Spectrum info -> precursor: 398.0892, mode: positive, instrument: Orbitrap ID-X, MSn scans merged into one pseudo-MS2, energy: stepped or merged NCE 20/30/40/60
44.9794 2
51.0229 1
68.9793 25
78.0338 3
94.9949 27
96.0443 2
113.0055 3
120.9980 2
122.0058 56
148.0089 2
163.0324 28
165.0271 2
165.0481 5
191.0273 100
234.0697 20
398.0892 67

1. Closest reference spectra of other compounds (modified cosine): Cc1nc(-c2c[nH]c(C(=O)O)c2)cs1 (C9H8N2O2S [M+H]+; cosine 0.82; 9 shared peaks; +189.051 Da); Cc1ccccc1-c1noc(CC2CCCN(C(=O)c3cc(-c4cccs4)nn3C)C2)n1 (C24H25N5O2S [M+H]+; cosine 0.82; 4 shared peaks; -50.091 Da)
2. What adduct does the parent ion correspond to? [M+H]+
3. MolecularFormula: C16H14F3N5O2S
4. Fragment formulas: 234.0697 C11H12N3OS+; 191.0273 C9H7N2OS+; 163.0324 C8H7N2S+
5. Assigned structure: Cn1nc(-c2cccs2)cc1C(=O)NCCn1nc(C(F)(F)F)ccc1=O
